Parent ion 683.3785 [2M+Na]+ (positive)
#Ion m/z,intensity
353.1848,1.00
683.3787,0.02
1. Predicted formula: C19H26N2O3
2. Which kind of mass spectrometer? Bruker timsTOF Pro 2
3. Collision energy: stepped 20/40/60 eV
4. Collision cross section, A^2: 258.6
